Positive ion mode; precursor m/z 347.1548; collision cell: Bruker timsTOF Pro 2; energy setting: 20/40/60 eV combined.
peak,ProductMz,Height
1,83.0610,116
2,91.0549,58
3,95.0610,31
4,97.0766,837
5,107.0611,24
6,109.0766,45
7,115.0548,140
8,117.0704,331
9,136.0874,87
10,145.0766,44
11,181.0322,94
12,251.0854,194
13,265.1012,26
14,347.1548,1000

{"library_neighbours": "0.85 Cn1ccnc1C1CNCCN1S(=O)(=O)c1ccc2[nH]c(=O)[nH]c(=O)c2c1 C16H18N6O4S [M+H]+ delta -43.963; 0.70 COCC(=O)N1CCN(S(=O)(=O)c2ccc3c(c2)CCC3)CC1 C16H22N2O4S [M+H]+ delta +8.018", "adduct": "[M+H]+", "formula": "C17H22N4O2S", "fragments": "251.0854 C12H15N2O2S+, 117.0704 C9H9+, 115.0548 C9H7+, 97.0766 C5H9N2+, 83.0610 C4H7N2+", "rdbe": "9", "smiles": "Cn1ccnc1C1CNCCN1S(=O)(=O)c1ccc2c(c1)CCC2"}
